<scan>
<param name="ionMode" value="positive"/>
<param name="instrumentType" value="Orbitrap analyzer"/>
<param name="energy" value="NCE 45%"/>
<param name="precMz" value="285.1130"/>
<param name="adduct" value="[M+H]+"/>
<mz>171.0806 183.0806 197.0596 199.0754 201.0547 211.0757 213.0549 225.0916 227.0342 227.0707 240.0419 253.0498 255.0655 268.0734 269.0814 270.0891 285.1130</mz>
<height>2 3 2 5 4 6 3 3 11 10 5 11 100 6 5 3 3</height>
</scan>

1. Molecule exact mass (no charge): 284.1049
2. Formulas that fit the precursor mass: C10H22ClN2O3P (+0.2 ppm), C11H22Cl2N2O2 (-0.4 ppm), C14H17FO5 (-1.0 ppm), C17H16O4 (+3.0 ppm); 15 CHNOPSFCl formulas within 5 ppm
3. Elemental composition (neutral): C17H16O4
4. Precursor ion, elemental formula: C17H17O4+
5. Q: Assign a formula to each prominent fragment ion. 269.0814 C16H13O4+; 268.0734 C16H12O4+; 255.0655 C15H11O4+; 227.0707 C14H11O3+; 211.0757 C14H11O2+
6. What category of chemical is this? Furanocoumarins
7. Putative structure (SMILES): c1cc2c(C(C)(C)C=C)c3ccc(=O)oc3c(OC)c2o1
8. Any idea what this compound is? Benahorin
9. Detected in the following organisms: Ruta pinnata
